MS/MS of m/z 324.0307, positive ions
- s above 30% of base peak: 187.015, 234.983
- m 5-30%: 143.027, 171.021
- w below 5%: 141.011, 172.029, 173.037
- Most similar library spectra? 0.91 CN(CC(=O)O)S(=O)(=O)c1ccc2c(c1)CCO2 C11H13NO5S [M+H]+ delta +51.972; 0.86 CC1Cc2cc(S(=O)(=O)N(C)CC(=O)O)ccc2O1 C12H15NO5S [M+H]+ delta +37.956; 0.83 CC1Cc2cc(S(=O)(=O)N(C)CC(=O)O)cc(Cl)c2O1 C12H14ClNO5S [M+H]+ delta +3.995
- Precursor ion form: [M+H]+
- Possible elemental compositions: C10H6FN7O3S (-0.8 ppm), C11H14ClNO6S (+1.2 ppm), C12H10ClN5O2S (-2.9 ppm); 89 CHNOPSFCl formulas within 10 ppm
- Which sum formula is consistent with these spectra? C11H14ClNO6S
- Assign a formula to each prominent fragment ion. 234.983 C8H8ClO4S+; 171.021 C8H8ClO2+; 143.027 C7H8ClO+
- Substructure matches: carboxylic acid, methoxy, sulfonamide, benzene ring, aryl chloride
- Output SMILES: c1c(OC)c(Cl)cc(S(=O)(=O)N(C)CC(=O)O)c1OC
- MS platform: Bruker timsTOF Pro 2
- Which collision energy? 20 eV
- CCS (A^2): 165.4
